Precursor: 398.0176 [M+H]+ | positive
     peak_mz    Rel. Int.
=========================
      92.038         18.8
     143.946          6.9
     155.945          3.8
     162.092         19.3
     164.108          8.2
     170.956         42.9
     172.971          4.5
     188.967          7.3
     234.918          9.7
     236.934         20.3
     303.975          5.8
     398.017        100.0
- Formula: C15H16BrN3O3S
- Peak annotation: 234.918 C5H4BrN2O2S+; 170.956 C5H4BrN2+; 164.108 C10H14NO+; 162.092 C10H12NO+; 92.038 C5H4N2+
- Any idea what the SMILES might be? Nc1ncc(Br)cc1S(=O)(=O)N1CCC(Oc2ccccc2)C1
- Which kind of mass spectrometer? Bruker timsTOF Pro 2
- Which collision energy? stepped 20/40/60 eV
- Collision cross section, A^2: 173.1
